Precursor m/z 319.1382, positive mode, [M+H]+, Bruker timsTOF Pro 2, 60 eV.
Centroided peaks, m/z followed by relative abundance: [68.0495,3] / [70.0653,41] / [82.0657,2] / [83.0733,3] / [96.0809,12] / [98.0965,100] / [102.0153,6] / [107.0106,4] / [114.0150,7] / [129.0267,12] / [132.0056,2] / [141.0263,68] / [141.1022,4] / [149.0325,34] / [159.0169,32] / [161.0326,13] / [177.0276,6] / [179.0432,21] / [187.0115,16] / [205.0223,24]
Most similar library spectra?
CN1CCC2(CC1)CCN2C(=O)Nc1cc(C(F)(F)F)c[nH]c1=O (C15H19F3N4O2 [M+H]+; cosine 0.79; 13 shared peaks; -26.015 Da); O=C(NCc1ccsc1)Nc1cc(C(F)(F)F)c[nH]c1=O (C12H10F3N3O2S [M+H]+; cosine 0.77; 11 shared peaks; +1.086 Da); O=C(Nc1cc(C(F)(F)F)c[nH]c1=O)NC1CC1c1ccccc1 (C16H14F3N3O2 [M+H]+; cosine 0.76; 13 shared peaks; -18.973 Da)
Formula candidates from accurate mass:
C13H17F3N4O2 (+1.8 ppm), C11H14N10O2 (+2.5 ppm), C10H18N6O6 (+6.7 ppm), C13H23ClN4OS (+8.8 ppm), C15H20F2O5 (+9.6 ppm); 45 CHNOPSFCl formulas within 10 ppm
Based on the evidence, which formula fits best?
C13H17F3N4O2
Which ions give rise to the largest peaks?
141.0263 C6H3F2N2+, 98.0965 C6H12N+, 70.0653 C4H8N+
Present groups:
tertiary amine; urea; pyridine; piperidine; trifluoromethyl
Propose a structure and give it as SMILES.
CN1CCCC(NC(=O)Nc2cc(C(F)(F)F)c[nH]c2=O)C1
